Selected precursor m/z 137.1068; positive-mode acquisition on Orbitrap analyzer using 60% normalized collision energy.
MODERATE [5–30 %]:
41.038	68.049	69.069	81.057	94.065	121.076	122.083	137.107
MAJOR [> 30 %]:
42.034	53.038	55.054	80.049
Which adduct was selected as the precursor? [M+H]+. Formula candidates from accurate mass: C8H12N2 (-3.9 ppm). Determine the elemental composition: C8H12N2. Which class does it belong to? Organoheterocyclic compounds > Diazines > Pyrazines. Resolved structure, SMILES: Cc1nc(C)c(C)nc1C. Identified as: 2,3,5,6-Tetramethylpyrazine. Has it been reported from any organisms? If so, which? Ephedra sinica, Ligusticum striatum, among others.
